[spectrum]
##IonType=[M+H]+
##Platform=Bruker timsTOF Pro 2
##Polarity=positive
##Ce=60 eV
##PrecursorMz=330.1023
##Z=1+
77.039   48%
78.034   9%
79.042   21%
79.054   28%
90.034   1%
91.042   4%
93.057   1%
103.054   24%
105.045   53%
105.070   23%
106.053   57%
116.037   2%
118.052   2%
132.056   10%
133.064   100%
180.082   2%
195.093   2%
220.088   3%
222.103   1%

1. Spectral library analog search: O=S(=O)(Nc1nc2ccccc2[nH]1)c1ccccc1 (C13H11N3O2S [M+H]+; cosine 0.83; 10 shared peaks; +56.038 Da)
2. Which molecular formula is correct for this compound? C15H15N5O2S
3. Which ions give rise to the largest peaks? 103.054 C8H7+, 79.054 C6H7+, 77.039 C6H5+
4. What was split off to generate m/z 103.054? C7H9N5O2S
5. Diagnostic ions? 77.039 = phenyl
6. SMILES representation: Cc1ccc(C)c(S(=O)(=O)Nc2ccccc2-n2cnnn2)c1
